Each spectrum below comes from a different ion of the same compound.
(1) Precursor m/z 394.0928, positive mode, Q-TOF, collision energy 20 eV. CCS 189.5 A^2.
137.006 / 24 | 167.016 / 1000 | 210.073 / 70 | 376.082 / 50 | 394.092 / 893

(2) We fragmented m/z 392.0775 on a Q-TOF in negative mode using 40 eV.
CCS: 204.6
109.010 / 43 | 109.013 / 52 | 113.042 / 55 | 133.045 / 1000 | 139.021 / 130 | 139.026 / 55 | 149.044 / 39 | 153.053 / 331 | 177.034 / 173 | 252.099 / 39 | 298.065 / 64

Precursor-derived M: 393.0855 from 394.0928 as [M+H]+, 393.0848 from 392.0775 as [M-H]-.
formula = C19H17F2NO4S
fragments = from the [M-H]- precursor, 153.053 C9H7F2-, 133.045 C9H6F-
smiles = O=C(O)C1CN(C(=O)c2cc3c(s2)CCOC3)CC1c1ccc(F)cc1F
